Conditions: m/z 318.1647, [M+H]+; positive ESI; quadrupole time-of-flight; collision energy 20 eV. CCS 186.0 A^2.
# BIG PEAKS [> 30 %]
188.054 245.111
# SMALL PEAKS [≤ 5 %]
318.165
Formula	C17H23N3OS
Fragments	245.111 C14H17N2S+; 188.054 C11H10NS+
Groups	amide; secondary amine; benzene ring; thiazole
Smiles	CC(C)(NCc1ccc(-c2scnc2C)cc1)C(=O)N(C)C
